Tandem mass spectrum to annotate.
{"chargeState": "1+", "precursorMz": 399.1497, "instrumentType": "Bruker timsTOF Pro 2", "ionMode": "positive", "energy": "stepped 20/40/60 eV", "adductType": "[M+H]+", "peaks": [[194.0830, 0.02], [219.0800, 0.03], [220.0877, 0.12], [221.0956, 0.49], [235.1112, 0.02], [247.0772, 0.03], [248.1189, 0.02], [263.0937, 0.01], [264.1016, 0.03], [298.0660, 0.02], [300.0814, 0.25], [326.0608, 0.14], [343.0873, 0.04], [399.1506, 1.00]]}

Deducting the [M+H]+ adduct from the precursor gives 399.1497 - 1.0073 = 398.1424 Da.
146 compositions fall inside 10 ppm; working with C20H22N4O3S (+2.9 ppm; RDBE 12).
Product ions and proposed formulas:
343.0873 C16H15N4O3S+, loss of C4H8
326.0608 C16H12N3O3S+, loss of C4H11N
300.0814 C15H14N3O2S+, loss of C5H9NO
220.0877 C14H10N3+, loss of C6H13NO3S
Parts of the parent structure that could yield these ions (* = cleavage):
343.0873 *NC(=O)c1ccc(Nc2ncnc3ccc(S(C)(=O)=O)cc23)cc1
326.0608 *C(=O)c1ccc(Nc2ncnc3ccc(S(C)(=O)=O)cc23)cc1
300.0814 *c1ccc(Nc2ncnc3ccc(S(C)(=O)=O)cc23)cc1
220.0877 *c1ccc(Nc2ncnc3ccc(*)cc23)cc1
Conclusion: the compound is CCC(C)NC(=O)c1ccc(Nc2ncnc3ccc(S(C)(=O)=O)cc23)cc1, formula C20H22N4O3S.
